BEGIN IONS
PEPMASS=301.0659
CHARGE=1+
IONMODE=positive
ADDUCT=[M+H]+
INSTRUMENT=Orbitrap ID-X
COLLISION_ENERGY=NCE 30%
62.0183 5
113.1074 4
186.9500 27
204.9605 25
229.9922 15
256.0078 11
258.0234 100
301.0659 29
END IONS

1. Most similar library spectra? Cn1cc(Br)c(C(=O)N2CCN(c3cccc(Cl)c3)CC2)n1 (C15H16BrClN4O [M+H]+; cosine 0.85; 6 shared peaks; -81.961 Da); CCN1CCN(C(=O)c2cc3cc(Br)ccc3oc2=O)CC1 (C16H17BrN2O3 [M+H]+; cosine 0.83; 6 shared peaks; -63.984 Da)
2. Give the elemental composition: C11H17BrN4O
3. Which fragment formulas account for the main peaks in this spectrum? 258.0234 C9H13BrN3O+; 229.9922 C7H9BrN3O+; 186.9500 C5H4BrN2O+
4. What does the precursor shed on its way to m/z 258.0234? C2H5N
5. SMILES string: CCN1CCN(C(=O)c2nn(C)cc2Br)CC1
